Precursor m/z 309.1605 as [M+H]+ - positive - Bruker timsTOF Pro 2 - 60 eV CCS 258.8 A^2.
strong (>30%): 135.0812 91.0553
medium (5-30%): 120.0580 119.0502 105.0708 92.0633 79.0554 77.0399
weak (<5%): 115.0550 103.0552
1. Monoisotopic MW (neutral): 308.1525
2. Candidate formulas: C19H20N2O2 (+2.4 ppm), C17H25O3P (-2.9 ppm), C11H24N4O4S (+4.5 ppm); 25 CHNOPSFCl formulas within 10 ppm
3. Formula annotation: C19H20N2O2
4. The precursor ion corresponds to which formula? C19H21N2O2+
5. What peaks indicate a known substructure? 91.0553 = benzyl/tropylium; 77.0399 = phenyl
6. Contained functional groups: methoxy; urea; benzene ring; alkyne
7. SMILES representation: COc1ccc(CNC(=O)NCC#Cc2ccccc2)cc1C
